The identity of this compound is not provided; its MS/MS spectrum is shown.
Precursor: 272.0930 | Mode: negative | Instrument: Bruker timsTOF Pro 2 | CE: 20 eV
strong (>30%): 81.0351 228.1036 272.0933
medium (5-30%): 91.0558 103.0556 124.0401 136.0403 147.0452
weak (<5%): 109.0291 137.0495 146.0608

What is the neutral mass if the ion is [M-H]-? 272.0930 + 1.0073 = 273.1003 Da.
Formula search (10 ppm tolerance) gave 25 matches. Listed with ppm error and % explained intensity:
C15H15NO4 +0.6 ppm, 100%
C8H15N7O2S -1.9 ppm, 100%
C12H16FNO5 -3.6 ppm, 100%
C10H16ClN5O2 +3.7 ppm, 100%
C9H16N5O3P +4.4 ppm, 100%
Equal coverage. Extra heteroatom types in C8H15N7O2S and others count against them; C15H15NO4 stands (+0.6 ppm, RDBE 9).
Assign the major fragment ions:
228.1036 C14H14NO2-, loss of carbon dioxide (CO2)
147.0452 C9H7O2-, loss of C6H7NO2
136.0403 C7H6NO2-, loss of C8H8O2
124.0401 C6H6NO2-, loss of C9H8O2
103.0556 C8H7-, loss of C7H7NO4
91.0558 C7H7-, loss of C8H7NO4
81.0351 C5H5O-, loss of C10H9NO3
Fragment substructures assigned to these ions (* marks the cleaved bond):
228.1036 *C(Cc1ccccc1)NC(=O)c1ccc(C)o1
147.0452 *C(Cc1ccccc1)C(=O)O
136.0403 *C(*)NC(=O)c1ccc(C)o1
124.0401 *NC(=O)c1ccc(C)o1
With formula C15H15NO4, the structure that explains the spectrum is Cc1ccc(C(=O)NC(Cc2ccccc2)C(=O)O)o1.
FYI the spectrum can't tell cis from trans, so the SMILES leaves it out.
